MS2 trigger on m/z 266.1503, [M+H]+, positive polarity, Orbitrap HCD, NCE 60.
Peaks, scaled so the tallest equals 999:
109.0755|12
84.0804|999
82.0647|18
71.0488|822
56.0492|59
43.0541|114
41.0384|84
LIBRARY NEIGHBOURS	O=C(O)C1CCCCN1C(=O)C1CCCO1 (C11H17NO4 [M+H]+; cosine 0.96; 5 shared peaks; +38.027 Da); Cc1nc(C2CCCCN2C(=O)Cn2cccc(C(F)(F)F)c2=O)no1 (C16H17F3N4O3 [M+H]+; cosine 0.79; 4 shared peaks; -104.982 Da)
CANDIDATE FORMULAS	C13H19N3O3 (+1.4 ppm), C11H21F2N3S (+2.3 ppm), C10H20FN3O4 (-2.9 ppm), C11H24NO4P (-4.8 ppm); 5 CHNOPSFCl formulas within 5 ppm
FORMULA	C13H19N3O3
DIAGNOSTIC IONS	84.0804 = tetrahydropyridinium (piperidine type)
SMILES	Cc1nc(C2CCCCN2C(=O)C2CCCO2)no1
